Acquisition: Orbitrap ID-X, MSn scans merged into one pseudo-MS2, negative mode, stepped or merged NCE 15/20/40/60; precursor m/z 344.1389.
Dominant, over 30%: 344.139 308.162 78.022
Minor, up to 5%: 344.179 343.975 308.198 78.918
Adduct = [M+Cl]-
Formula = C16H19N7
Smiles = c1ccc(CN2CCC(Nc3ccc4nnnn4n3)CC2)cc1
